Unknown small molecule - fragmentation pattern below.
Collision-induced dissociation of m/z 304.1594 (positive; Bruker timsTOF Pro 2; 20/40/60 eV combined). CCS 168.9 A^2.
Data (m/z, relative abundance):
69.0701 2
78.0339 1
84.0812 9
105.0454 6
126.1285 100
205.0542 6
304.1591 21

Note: [M+H]+ assumed; M = 304.1594 - 1.0073 = 303.1521 Da.
Accurate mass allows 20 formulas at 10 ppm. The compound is C15H21N5S (+1.2 ppm, 8 rings plus double bonds).
MS2 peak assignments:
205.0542 C9H9N4S+, loss of C6H13N
126.1285 C8H16N+, loss of C7H6N4S
84.0812 C5H10N+, loss of C10H12N4S; tetrahydropyridinium (piperidine type)
Structural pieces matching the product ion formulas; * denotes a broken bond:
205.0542 *CCSc1n[nH]c(-c2ccccn2)n1
126.1285 *CCN1CCC(C)CC1
84.0812 *C1CCN(*)CC1
Confirmed: c1(-c2nc(SCCN3CCC(C)CC3)n[nH]2)ccccn1 (C15H21N5S).
